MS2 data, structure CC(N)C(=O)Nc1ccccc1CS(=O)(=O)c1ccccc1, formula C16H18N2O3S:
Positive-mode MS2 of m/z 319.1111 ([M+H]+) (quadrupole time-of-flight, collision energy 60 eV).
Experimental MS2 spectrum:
[77.0399, 5];
[79.0549, 4];
[91.0552, 12];
[106.0658, 100];
[134.0608, 2]
Collision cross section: 171.4
